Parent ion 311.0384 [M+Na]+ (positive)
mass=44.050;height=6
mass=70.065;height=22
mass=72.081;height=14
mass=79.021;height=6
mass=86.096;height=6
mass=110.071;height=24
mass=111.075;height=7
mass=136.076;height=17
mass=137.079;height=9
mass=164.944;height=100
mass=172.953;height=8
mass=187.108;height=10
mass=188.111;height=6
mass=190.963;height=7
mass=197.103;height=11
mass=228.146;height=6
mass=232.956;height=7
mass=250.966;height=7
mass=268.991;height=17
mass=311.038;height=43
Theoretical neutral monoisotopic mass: 288.0490. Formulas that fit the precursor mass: C12H16O4S2 (+0.6 ppm), C12H8N4O5 (-1.0 ppm), C7H17ClN4O2S2 (+3.6 ppm); 25 CHNOPSFCl formulas within 5 ppm. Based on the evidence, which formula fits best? C12H16O4S2. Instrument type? Orbitrap ID-X. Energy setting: 20% (normalized).
